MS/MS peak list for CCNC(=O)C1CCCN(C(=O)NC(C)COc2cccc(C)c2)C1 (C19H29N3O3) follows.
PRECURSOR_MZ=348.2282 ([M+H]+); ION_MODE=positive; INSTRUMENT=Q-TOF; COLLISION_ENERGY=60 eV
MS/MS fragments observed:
30-100% at m/z 84.0809.
5-30% at m/z 91.0542; 112.0759; 128.1075.
0-5% at m/z 67.0547; 72.0445; 82.0652; 94.0655; 110.0602; 121.0650; 139.1232.
Collision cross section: 187.6
